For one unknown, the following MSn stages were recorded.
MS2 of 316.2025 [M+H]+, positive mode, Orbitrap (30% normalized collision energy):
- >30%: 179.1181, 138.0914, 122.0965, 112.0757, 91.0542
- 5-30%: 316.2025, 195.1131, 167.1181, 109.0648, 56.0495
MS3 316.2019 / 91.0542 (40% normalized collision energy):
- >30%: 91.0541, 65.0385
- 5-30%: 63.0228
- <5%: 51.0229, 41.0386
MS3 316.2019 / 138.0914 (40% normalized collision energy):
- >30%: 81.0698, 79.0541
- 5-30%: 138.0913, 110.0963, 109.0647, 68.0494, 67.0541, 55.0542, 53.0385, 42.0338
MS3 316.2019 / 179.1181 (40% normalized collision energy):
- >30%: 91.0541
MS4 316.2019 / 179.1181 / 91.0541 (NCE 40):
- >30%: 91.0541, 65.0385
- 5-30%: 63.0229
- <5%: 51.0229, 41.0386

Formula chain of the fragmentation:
C18H26N3O2+, minus C11H19N3O2 gives C7H7+
C18H26N3O2+, minus C10H14N2O gives C8H12NO+
C18H26N3O2+, minus C8H11NO gives C10H15N2O+, minus C3H8N2O gives C7H7+
Elemental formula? C18H25N3O2
Canonical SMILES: CN(Cc1ccccc1)C(=O)CNC(=O)C1CC12CCNCC2
